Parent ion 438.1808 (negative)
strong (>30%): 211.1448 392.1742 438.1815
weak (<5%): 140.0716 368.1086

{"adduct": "[M+HCOO]-", "candidate_formulas": "C16H29FN3O5P (-0.7 ppm), C20H28ClN3O3 (+1.7 ppm), C15H29Cl2N7O (+3.9 ppm); 83 CHNOPSFCl formulas within 10 ppm", "formula": "C20H28ClN3O3", "rdbe": "8", "smiles": "CC(=O)N1CCN(C(=O)NCCc2ccc(Cl)cc2)CCC12CCOCC2", "instrument": "Bruker timsTOF Pro 2", "collision_energy": "20 eV", "ccs": "216.2"}
